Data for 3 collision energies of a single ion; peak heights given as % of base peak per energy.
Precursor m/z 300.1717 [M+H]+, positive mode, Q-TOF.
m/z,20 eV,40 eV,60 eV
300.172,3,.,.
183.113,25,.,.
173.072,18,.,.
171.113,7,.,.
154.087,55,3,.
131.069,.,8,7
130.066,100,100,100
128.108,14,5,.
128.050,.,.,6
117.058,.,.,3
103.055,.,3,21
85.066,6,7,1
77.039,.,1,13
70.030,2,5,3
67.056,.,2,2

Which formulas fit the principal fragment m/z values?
183.113 C9H15N2O2+, 173.072 C10H9N2O+, 154.087 C8H12NO2+, 130.066 C9H8N+, 128.108 C7H14NO+, 77.039 C6H5+
Which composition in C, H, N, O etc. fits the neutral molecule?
C17H21N3O2
Identify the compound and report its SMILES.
O=C(NCc1cc2ccccc2[nH]1)N1CCOC2(CCC2)C1
